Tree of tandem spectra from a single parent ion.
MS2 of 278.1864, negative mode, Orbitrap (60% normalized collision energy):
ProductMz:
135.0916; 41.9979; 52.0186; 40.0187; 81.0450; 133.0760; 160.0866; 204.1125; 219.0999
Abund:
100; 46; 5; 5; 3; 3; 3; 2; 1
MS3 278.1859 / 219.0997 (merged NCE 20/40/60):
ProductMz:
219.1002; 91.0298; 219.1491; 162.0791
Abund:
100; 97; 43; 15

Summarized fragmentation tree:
C15H24N3O2-, minus C4H11 gives C11H13N3O2-
What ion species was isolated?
[M-H]-
Identify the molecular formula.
C15H25N3O2
Predicted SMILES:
CCC(C)C(CO)NC(=O)c1n[nH]c2c1CCCCC2
